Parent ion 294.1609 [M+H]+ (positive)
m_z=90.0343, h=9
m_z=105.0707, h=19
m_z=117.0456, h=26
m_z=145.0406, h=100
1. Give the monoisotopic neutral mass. 293.1528
2. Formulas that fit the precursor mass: C18H19N3O (+2.8 ppm), C14H25ClFNO2 (-7.4 ppm), C11H16FN9 (+8.0 ppm); 15 CHNOPSFCl formulas within 10 ppm
3. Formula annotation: C18H19N3O
4. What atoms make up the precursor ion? C18H20N3O+
5. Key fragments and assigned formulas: 145.0406 C8H5N2O+; 117.0456 C7H5N2+; 105.0707 C8H9+
6. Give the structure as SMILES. Cc1ccccc1CC(C)NC(=O)c1cccc2cn[nH]c12
7. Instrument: Bruker timsTOF Pro 2
8. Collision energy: 40 eV
9. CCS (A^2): 167.4
